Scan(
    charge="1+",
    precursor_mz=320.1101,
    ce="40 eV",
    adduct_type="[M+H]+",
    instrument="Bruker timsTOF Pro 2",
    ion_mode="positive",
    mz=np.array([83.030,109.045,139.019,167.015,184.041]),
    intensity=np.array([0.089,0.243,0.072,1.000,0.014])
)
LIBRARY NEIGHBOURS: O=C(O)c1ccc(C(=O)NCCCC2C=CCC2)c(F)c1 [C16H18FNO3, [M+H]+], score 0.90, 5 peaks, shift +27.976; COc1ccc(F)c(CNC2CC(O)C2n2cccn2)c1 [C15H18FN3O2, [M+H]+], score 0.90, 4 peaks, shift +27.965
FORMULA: C17H15F2NO3
FRAGMENTS: 167.015 C8H4FO3+, 139.019 C7H4FO2+
SMILES: O=C(O)c1ccc(C(=O)NCCCc2cccc(F)c2)c(F)c1
